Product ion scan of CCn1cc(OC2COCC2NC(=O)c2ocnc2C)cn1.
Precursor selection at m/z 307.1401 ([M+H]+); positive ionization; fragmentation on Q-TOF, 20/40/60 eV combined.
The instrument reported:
<peaks>
- 82.029 | 31;
- 97.040 | 10;
- 110.024 | 56;
- 113.072 | 17;
- 125.072 | 21;
- 127.051 | 17;
- 163.087 | 33;
- 179.082 | 14;
- 181.098 | 100;
- 263.115 | 11;
- 289.130 | 26;
- 307.140 | 98
</peaks>
CCS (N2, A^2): 170.8
